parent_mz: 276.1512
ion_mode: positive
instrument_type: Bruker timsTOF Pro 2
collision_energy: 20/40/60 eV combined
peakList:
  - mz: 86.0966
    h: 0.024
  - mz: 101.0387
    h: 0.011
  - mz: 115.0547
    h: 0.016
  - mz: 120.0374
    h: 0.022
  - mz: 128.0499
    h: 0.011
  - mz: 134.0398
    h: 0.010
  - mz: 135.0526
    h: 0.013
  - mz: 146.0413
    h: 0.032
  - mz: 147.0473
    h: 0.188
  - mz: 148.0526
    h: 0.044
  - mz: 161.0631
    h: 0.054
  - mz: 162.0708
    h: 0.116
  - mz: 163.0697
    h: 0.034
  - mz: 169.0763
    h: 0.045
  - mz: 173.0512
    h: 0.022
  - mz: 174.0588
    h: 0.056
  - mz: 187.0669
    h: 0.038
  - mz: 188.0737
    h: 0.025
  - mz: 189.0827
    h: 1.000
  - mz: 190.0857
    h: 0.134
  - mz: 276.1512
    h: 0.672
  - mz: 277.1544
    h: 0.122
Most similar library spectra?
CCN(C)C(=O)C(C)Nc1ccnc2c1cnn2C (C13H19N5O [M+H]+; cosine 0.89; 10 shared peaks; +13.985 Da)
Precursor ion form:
[M+H]+
Candidate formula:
C15H18FN3O
Anyone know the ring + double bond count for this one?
8
Structural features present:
amide, benzene ring, pyridine, aryl fluoride
Structure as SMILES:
CCN(C)C(=O)C(C)Nc1ccnc2cc(F)ccc12
